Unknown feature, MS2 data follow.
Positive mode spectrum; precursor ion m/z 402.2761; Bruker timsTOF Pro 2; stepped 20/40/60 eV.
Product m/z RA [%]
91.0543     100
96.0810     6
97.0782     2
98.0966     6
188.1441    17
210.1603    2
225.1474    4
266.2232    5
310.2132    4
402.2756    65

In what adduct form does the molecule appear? [M+H]+
Fragment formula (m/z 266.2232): C15H28N3O+
What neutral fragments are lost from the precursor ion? C7H8 (toluene) to 310.2132
Diagnostic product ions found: 91.0543 = benzyl/tropylium
Anyone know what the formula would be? C23H35N3O3
Canonical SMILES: C1(CN2CCN(C(=O)C(C)(C)C)CC2)CCN(C(=O)OCc2ccccc2)CC1
What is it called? benzyl 4-{[4-(2,2-dimethylpropanoyl)piperazin-1-yl]methyl}piperidine-1-carboxylate
